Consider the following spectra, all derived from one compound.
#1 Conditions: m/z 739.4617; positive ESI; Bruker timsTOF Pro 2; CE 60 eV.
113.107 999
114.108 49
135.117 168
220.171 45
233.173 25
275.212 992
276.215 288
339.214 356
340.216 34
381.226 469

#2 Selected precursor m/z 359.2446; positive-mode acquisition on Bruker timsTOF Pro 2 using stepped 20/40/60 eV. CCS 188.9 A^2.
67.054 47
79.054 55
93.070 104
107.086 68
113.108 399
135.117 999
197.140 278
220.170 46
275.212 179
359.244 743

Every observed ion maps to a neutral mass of 358.2362 from 739.4617 as [2M+Na]+, 358.2373 from 359.2446 as [M+H]+.
- Chemical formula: C20H30N4O2
- Note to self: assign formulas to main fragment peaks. from the [2M+Na]+ precursor, 381.226 C20H30N4NaO2+; 275.212 C17H27N2O+; 220.171 C14H22NO+; 135.117 C10H15+; 113.107 C6H13N2+
- Proposed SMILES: Cc1nc(CN2CCCN(C(=O)C3C4CC5CC(C4)CC3C5)CC2)no1
